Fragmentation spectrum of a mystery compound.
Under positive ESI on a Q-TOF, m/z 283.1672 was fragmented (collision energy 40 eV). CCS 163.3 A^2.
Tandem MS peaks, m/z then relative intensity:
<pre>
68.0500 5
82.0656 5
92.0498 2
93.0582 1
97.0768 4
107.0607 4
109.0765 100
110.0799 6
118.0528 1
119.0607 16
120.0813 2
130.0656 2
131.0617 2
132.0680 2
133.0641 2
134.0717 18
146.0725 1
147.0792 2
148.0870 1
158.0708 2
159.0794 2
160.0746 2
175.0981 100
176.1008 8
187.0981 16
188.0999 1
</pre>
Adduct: [M+H]+. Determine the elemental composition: C15H18N6. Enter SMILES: Cc1n[nH]c(C)c1CNc1cccc(-c2ncn(C)n2)c1.
